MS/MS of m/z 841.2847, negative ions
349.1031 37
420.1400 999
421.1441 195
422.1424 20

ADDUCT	[2M-H]-
NEUTRAL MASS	421.1472
FORMULA	C20H24FN3O4S
INSTRUMENT	Bruker timsTOF Pro 2
COLLISION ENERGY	60 eV
CCS	276.7
